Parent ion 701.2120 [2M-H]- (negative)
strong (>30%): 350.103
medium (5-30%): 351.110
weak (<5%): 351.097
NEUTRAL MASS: 351.1098
FORMULA: C15H18ClN5O3
FRAGMENTS: 350.103 C15H17ClN5O3-
INSTRUMENT: Bruker timsTOF Pro 2
COLLISION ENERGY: 20 eV
CCS: 255.5
